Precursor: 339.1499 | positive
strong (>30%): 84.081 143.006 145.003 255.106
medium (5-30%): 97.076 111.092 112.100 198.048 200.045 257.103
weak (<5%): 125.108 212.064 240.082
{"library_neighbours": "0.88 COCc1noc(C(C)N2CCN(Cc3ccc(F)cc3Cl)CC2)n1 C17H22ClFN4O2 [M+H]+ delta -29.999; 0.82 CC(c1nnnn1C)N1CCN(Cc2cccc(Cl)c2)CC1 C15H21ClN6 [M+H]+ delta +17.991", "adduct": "[M+H]+", "candidate_formulas": "C15H20ClFN6 (+1.3 ppm), C13H24F5O2P (-2.3 ppm), C14H25Cl2FN4 (-4.2 ppm); 51 CHNOPSFCl formulas within 10 ppm", "formula": "C15H20ClFN6", "fragments": "255.106 C13H17ClFN2+; 143.006 C7H5ClF+; 84.081 C5H10N+", "smiles": "CC(c1nnnn1C)N1CCN(Cc2ccc(F)cc2Cl)CC1", "instrument": "Bruker timsTOF Pro 2", "collision_energy": "40 eV", "ccs": "173.0"}
